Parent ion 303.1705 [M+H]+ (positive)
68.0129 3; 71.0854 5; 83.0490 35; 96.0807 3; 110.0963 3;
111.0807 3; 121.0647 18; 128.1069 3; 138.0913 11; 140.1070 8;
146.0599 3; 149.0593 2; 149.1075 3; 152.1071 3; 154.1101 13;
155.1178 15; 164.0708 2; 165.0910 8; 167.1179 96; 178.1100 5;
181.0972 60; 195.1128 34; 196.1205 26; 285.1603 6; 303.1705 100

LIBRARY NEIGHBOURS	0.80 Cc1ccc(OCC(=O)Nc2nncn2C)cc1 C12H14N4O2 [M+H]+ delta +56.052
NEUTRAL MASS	302.1630
CANDIDATE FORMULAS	C9H24ClFN6O2 (-0.4 ppm), C17H22N2O3 (+0.6 ppm), C12H25F3N2OS (-2.5 ppm), C11H23N6O2P (+4.0 ppm), C12H22F4N2O2 (+4.9 ppm); 13 CHNOPSFCl formulas within 5 ppm
FORMULA	C17H22N2O3
PRECURSOR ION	C17H23N2O3+
SMILES	Cc1ccccc1OCC(=O)NN=C1CC(=O)CC(C)(C)C1
INSTRUMENT	Orbitrap ID-X
COLLISION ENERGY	30% (normalized)
